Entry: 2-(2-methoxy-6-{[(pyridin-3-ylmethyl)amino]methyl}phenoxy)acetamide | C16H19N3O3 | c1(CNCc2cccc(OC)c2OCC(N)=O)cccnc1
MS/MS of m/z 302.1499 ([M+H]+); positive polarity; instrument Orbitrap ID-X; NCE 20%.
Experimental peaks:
{"mz": [109.0758,137.0595,149.0594,165.0545,166.0861,194.0810,209.0920,302.1496], "I": [0.106,1.000,0.021,0.038,0.252,0.502,0.274,0.751], "assignment": ["C6H9N2+","C8H9O2+","C9H9O2+","C9H9O3+","C9H12NO2+","C10H12NO3+","C10H13N2O3+","C16H20N3O3+"]}
